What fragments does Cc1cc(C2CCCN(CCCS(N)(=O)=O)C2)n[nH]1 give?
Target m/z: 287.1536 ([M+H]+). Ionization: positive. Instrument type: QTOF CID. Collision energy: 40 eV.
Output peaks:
178.134	999	C10H16N3+
191.085	940	C7H15N2O2S+
287.154	547	C12H23N4O2S+
149.108	464	C9H13N2+
122.028	441	C3H8NO2S+
95.061	387	C5H7N2+
285.138	313
134.027	254	C4H8NO2S+
135.092	244	C8H11N2+
164.118	207	C9H14N3+
166.134	196	C9H16N3+
204.150	168	C12H18N3+
